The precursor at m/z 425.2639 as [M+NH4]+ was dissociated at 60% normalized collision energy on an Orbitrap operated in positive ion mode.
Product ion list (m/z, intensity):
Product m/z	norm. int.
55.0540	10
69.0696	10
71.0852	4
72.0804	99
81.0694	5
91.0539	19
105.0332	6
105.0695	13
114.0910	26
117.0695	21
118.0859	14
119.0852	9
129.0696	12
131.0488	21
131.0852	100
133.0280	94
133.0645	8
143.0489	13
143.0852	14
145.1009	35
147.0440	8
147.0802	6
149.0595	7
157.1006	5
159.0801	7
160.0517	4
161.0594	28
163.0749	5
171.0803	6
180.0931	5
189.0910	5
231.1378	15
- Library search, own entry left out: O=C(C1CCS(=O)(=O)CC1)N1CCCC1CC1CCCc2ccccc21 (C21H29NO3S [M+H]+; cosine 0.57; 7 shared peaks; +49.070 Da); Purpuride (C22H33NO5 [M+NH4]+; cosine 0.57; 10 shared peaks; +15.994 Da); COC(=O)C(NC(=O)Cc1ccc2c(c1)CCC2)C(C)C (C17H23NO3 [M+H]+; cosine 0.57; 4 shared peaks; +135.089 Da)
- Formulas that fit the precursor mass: C22H33NO6 (-1.8 ppm), C15H30FN7O5 (+2.0 ppm), C18H30ClN9 (-2.9 ppm), C20H33ClF3N3 (-3.5 ppm), C15H30F5N5O2 (-4.6 ppm); 23 CHNOPSFCl formulas within 5 ppm
- Determine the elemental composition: C22H33NO6
- Annotated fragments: 161.0594 C10H9O2+; 145.1009 C11H13+; 133.0280 C8H5O2+; 131.0852 C10H11+; 72.0804 C4H10N+
- Indicative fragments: 72.0804 = valine immonium
- Name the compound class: Organoheterocyclic compounds > Naphthofurans
- Biosynthetic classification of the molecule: Terpenoids > Sesquiterpenoids > Drimane sesquiterpenoids
- Structure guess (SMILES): CC(=O)NC(C(=O)OC1CCC(C)(C)C2CC=C3C(=O)OCC3(O)C12C)C(C)C
- Which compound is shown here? Berkedrimane B
